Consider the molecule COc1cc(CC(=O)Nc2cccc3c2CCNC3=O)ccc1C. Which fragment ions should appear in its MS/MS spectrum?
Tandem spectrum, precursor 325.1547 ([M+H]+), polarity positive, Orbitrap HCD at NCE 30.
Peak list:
118.0651 = 13, 120.0807 = 11, 135.0804 = 100, 146.0600 = 60, 163.0866 = 86, 325.1546 = 23
